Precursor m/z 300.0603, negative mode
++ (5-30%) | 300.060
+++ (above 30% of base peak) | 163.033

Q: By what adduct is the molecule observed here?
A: [M-H]-
Q: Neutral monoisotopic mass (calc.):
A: 301.0685
Q: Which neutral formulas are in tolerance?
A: C10H7N9O3 (+1.3 ppm), C14H14ClF2NO2 (-1.8 ppm), C15H12FN3OS (-3.1 ppm), C7H11ClF3N7O (+3.3 ppm); 26 CHNOPSFCl formulas within 5 ppm
Q: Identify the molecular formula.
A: C15H12FN3OS
Q: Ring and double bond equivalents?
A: 11
Q: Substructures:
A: urea; benzene ring; thiazole; aryl fluoride
Q: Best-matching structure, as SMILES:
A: Cc1ccc2nc(NC(=O)Nc3ccc(F)cc3)sc2c1
Q: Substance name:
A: 1-(4-fluorophenyl)-3-(6-methyl-1,3-benzothiazol-2-yl)urea
Q: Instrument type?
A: Orbitrap ID-X
Q: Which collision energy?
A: NCE 15
